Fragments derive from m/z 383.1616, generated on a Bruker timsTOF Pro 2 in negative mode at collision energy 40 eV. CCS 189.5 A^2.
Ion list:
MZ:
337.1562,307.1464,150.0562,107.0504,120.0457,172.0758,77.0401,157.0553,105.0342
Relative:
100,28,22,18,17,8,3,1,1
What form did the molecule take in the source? [M+HCOO]-. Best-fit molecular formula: C20H22N2O3. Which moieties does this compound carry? amide; lactam; alcohol; benzene ring. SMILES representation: CN1C(=O)CC(CNC(=O)c2cccc(CO)c2)C1c1ccccc1.
